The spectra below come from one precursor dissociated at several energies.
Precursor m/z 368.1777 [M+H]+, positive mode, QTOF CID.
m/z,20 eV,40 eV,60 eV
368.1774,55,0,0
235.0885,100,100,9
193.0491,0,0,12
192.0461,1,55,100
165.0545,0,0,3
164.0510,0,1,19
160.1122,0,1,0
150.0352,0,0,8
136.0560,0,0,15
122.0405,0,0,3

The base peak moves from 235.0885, C12H12FN2O2+, at the lowest energy to 192.0461, C10H7FNO2+, at the highest.
Fragment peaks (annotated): 235.0885 C12H12FN2O2+, 192.0461 C10H7FNO2+, 164.0510 C9H7FNO+, 136.0560 C8H7FN+. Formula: C21H22FN3O2. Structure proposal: CC1Cc2ccccc2N1CCNC(=O)c1cc2c(cc1F)NC(=O)CC2. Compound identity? 7-fluoro-N-[2-(2-methyl-2,3-dihydro-1H-indol-1-yl)ethyl]-2-oxo-1,2,3,4-tetrahydroquinoline-6-carboxamide.
